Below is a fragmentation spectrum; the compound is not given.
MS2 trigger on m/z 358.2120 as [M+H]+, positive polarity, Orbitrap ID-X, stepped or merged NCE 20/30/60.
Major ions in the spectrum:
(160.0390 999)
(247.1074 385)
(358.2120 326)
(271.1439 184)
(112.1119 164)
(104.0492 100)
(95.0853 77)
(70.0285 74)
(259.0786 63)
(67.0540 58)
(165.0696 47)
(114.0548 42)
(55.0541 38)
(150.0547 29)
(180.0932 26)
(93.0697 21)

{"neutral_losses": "C4H9NO (morpholine) to 271.1439", "formula": "C20H27N3O3", "groups": "amide; urea; benzene ring; morpholine; pyrrolidine", "smiles": "Cc1cc(C(=O)N2CCOCC2)ccc1NC(=O)N1CCC(C2CC2)C1"}
